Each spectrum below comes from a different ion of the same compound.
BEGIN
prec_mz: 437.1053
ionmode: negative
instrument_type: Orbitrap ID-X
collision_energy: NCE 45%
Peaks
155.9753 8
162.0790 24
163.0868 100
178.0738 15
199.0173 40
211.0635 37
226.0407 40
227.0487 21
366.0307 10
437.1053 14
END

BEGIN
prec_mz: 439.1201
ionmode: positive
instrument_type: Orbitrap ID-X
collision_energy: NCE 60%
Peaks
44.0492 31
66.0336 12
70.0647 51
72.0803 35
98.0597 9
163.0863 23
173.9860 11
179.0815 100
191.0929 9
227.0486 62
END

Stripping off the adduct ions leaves 438.1126 from 437.1053 as [M-H]-, 438.1128 from 439.1201 as [M+H]+.
Formula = C19H23ClN4O4S
Fragments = from the [M+H]+ precursor, 227.0486 C9H11N2O3S+; 163.0863 C9H11N2O+; 72.0803 C4H10N+; 70.0647 C4H8N+; 44.0492 C2H6N+
Smiles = c1(NC(=O)CN(C)S(=O)(=O)c2c[nH]c(C(=O)N3CCCC3)c2)cc(Cl)ccc1C
Name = N-(5-CHLORO-2-METHYLPHENYL)-2-[N-METHYL5-(PYRROLIDINE-1-CARBONYL)-1H-PYRROLE-3-SULFONAMIDO]ACETAMIDE
